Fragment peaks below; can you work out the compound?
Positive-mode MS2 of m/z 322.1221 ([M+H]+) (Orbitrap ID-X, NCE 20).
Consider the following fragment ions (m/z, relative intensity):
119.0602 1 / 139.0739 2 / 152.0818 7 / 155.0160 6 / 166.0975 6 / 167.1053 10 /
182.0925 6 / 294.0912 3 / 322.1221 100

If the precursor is [M+H]+, then M = 322.1221 - 1.0073 = 321.1148 Da.
Mass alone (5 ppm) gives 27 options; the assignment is C15H19N3O3S, error +0.3 ppm, RDBE 8.
What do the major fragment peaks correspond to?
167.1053 C8H13N3O+, loss of C7H7O2S
166.0975 C8H12N3O+, loss of C7H8O2S
155.0160 C7H7O2S+, loss of C8H13N3O
152.0818 C7H10N3O+, loss of C8H10O2S
Substructure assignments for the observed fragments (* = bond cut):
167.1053 *N(CC)c1nc(C)cc(OC)n1
166.0975 *N(CC)c1nc(C)cc(OC)n1
155.0160 *S(=O)(=O)c1ccc(C)cc1
Output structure CCN(c1nc(C)cc(OC)n1)S(=O)(=O)c1ccc(C)cc1, formula C15H19N3O3S.
